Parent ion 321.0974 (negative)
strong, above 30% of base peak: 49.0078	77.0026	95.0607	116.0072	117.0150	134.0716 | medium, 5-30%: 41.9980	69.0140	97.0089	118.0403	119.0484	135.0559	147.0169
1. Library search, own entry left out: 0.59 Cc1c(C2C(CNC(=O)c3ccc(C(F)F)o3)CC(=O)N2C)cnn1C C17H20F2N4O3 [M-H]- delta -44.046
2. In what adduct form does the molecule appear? [M-H]-
3. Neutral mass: 322.1053
4. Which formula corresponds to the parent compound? C12H14F4N4O2
5. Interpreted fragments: 147.0169 C5H2F3N2-, 135.0559 C7H7N2O-, 134.0716 C7H8N3-, 119.0484 C6H5N3-, 118.0403 C6H4N3-, 95.0607 C5H7N2-, 41.9980 CNO-
6. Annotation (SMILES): Cc1cc(C)n(CC(=O)N2N=C(C(F)F)CC2(O)C(F)F)n1
7. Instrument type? Orbitrap ID-X
8. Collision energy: NCE 60%
